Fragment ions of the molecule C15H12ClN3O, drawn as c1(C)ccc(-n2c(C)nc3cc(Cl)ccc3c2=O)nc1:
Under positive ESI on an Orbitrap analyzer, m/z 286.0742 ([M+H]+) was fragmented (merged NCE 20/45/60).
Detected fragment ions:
peakList = [(65.038, 13), (92.049, 8, "C6H6N+"), (110.060, 22), (124.076, 12), (126.010, 3), (150.010, 3), (154.005, 15), (164.001, 2), (177.021, 36, "C9H6ClN2+"), (245.048, 3), (269.048, 4, "C15H10ClN2O+"), (286.074, 100, "C15H13ClN3O+")]
